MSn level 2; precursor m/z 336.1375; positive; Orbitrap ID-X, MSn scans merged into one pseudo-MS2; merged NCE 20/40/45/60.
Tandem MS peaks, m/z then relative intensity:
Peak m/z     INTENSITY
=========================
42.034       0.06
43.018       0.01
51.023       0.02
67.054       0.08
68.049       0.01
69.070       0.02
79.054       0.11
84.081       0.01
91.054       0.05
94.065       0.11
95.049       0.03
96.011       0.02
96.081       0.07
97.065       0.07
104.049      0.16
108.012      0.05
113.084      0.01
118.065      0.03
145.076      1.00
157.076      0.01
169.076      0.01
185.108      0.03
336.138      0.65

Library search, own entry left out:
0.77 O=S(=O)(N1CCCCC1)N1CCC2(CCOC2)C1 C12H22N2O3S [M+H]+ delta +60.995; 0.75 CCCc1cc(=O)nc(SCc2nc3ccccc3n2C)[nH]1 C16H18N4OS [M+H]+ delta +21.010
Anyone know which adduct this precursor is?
[M+H]+
Possible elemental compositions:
C16H21N3O3S (-0.4 ppm), C19H17F4N (+1.5 ppm), C9H15F6N7 (+2.7 ppm), C16H19ClFN5 (-3.2 ppm), C9H24ClFN5O3P (+3.9 ppm); 31 CHNOPSFCl formulas within 5 ppm
Formula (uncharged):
C16H21N3O3S
Annotate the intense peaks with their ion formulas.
145.076 C9H9N2+, 104.049 C7H6N+, 94.065 C6H8N+
Unsaturation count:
8
SMILES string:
OC1CC(Cn2ccnc2-c2ccccc2)CC1NS(C)(=O)=O
